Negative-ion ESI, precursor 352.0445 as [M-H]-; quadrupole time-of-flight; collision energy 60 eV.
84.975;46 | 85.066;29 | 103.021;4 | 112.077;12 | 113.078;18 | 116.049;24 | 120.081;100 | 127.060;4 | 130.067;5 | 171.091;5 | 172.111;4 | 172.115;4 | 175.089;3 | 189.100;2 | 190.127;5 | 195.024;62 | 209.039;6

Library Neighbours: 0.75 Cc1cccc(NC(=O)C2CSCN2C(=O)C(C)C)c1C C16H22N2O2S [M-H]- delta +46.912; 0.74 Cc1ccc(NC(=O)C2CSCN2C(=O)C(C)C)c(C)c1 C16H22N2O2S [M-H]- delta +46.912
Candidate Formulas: C16H17Cl2N3S (-0.7 ppm), C14H15N3O4S2 (+3.9 ppm), C11H11ClF3N5O3 (+4.3 ppm); 119 CHNOPSFCl formulas within 10 ppm
Formula: C14H15N3O4S2
Smiles: CC1Cc2cc(S(N)(=O)=O)ccc2N1Cc1csc([N+](=O)[O-])c1
